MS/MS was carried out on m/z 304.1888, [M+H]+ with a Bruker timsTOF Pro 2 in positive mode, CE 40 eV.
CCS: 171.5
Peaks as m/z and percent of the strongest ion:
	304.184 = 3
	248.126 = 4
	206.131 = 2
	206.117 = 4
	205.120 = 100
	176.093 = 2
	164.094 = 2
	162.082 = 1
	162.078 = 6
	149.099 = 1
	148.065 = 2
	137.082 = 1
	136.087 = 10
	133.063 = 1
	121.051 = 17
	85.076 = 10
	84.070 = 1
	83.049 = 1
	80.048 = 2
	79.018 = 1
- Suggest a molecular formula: C14H21N7O
- Structure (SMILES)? CC(C)(C)NC(=O)N1CCN(c2ccc3nncn3n2)CC1
